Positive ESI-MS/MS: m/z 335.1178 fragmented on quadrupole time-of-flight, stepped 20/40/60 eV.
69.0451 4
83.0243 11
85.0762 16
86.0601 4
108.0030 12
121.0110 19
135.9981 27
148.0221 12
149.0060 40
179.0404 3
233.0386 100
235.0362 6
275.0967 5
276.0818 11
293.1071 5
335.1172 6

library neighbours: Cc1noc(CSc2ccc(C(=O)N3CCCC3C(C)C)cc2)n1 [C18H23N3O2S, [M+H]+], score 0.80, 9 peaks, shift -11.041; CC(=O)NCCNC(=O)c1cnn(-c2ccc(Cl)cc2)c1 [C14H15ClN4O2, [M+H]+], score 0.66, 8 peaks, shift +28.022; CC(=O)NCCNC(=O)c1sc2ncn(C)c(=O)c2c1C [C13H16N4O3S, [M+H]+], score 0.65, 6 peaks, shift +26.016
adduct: [M+H]+
neutral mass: 334.1100
formula: C15H18N4O3S
fragments: 276.0818 C13H14N3O2S+; 233.0386 C11H9N2O2S+; 149.0060 C8H5OS+; 148.0221 C8H6NS+; 121.0110 C7H5S+; 108.0030 C6H4S+; 85.0762 C4H9N2+; 83.0243 C3H3N2O+
smiles: CC(=O)NCCNC(=O)c1ccc(SCc2nc(C)no2)cc1
name: N-{2-[(4-{[(3-methyl-1,2,4-oxadiazol-5-yl)methyl]sulfanyl}phenyl)formamido]ethyl}acetamide
